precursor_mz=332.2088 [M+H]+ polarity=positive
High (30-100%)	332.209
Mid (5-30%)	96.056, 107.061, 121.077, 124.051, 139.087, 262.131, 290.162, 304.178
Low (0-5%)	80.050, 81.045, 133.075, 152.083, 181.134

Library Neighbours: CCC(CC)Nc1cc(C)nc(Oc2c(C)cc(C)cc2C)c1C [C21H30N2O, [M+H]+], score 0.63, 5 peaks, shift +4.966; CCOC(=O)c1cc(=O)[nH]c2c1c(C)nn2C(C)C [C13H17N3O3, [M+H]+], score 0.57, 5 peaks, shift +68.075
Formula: C17H25N5O2
Neutral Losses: C2H4 (ethylene) to 304.178
Smiles: CCOc1cncc(N2CC(CO)C(c3cnn(C(C)C)c3)C2)n1
Name: [(3S,4R)-1-(6-ethoxypyrazin-2-yl)-4-[1-(propan-2-yl)-1H-pyrazol-4-yl]pyrrolidin-3-yl]methanol
Instrument: Bruker timsTOF Pro 2
Collision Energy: 20/40/60 eV combined
Ccs: 192.0
